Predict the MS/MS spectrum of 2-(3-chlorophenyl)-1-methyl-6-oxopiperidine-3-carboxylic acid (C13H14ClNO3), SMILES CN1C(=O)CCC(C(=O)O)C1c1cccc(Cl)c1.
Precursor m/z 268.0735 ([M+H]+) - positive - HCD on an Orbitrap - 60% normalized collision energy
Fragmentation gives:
(58.0287, 84) <C2H4NO+>
(116.0621, 30) <C9H8+>
(125.0152, 30) <C7H6Cl+>
(128.0620, 67) <C10H8+>
(149.0153, 70) <C9H6Cl+>
(154.0418, 26) <C8H9ClN+>
(163.0309, 29) <C10H8Cl+>
(177.0103, 100) <C10H6ClO+>
